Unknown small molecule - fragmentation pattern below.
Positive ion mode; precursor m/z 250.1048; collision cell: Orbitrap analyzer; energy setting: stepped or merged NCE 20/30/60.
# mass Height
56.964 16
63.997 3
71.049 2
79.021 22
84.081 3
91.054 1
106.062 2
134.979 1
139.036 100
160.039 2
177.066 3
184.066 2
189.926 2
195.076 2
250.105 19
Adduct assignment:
[M+Na]+
Write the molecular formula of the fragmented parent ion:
C11H17NNaO4+
Single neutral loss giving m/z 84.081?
C6H7NaO4
Best-fit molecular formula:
C11H17NO4
double_bond_equivalents:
4
Groups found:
carboxylic acid, amide, piperidine
Give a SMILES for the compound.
C1COC(C(=O)N2CCCCC2C(=O)O)C1
